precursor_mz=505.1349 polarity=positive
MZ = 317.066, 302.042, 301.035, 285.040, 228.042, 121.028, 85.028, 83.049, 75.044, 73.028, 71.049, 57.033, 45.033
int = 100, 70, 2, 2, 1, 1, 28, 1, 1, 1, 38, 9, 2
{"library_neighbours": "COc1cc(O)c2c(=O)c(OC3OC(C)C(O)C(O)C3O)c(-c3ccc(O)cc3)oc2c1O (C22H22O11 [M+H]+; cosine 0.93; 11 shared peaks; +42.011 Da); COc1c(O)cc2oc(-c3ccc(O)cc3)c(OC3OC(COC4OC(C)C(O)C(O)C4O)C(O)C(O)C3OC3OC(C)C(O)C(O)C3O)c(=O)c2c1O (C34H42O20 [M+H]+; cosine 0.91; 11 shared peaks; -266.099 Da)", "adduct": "[M+H]+", "formula": "C24H24O12", "precursor_ion": "C24H25O12+", "fragments": "317.066 C16H13O7+; 302.042 C15H10O7+; 85.028 C4H5O2+; 71.049 C4H7O+; 57.033 C3H5O+", "rdbe": "13", "smiles": "COc1cc(O)c2c(=O)c(OC3OC(C)C(O)C(O)C3O)c(-c3ccc(O)cc3)oc2c1OC(C)=O", "instrument": "Orbitrap ID-X", "collision_energy": "NCE 60"}
